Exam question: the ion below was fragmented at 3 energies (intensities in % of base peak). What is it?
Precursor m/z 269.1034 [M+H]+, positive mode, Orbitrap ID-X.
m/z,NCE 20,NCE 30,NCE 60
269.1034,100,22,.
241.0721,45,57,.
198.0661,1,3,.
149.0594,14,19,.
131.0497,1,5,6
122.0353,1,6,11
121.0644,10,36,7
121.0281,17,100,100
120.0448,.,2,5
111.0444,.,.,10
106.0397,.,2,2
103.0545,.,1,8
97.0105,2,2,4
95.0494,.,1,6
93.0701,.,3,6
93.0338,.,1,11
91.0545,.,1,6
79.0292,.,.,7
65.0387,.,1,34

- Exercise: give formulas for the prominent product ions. 241.0721 C12H9N4O2+, 121.0644 C8H9O+, 93.0338 C6H5O+, 65.0387 C5H5+
- Which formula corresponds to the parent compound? C14H12N4O2
- Suggested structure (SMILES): CCOc1ccccc1-c1nc(-c2ccncn2)no1
